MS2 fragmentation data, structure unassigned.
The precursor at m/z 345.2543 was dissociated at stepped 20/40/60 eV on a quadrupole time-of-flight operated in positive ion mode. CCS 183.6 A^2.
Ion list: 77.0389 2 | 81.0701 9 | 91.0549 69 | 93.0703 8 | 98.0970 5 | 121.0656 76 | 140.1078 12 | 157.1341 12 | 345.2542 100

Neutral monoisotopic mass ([M+H]+): 345.2543 - 1.0073 = 344.2470 Da
Note: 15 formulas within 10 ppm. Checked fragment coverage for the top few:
C21H32N2O2 +1.9 ppm, 100%
C16H33ClN6 +4.4 ppm, 63%
C14H29FN8O +6.4 ppm, 100%
C17H28N8 +9.7 ppm, 61%
Fragment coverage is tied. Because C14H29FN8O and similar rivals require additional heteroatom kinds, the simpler C21H32N2O2 is chosen (+1.9 ppm; RDBE 7).
Consistent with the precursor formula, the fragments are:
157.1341 C8H17N2O+, loss of C13H16O
140.1078 C8H14NO+, loss of C13H19NO
121.0656 C8H9O+, loss of C13H24N2O
98.0970 C6H12N+, loss of C15H21NO2
93.0703 C7H9+, loss of C14H24N2O2
91.0549 C7H7+, loss of C14H26N2O2
81.0701 C6H9+, loss of C15H24N2O2
Solution: N-[4-({[1-(2-methoxyphenyl)cyclopentyl]methyl}amino)cyclohexyl]acetamide (C21H32N2O2), SMILES c1ccc(C2(CNC3CCC(NC(C)=O)CC3)CCCC2)c(OC)c1.
Chiral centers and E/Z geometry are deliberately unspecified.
